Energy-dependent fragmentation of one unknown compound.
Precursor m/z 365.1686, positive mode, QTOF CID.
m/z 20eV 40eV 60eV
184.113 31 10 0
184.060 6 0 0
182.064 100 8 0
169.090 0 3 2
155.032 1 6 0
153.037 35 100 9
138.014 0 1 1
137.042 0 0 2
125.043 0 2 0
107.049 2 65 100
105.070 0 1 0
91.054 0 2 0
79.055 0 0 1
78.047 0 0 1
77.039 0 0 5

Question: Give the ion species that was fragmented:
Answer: [M+H]+
Question: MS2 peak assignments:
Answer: 184.113 C13H14N+; 182.064 C9H12NOS+; 153.037 C8H9OS+
Question: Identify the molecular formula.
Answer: C22H24N2OS
Question: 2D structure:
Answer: Cc1[nH]c2ccccc2c1C1=CCN(Cc2ccc(S(C)=O)cc2)CC1
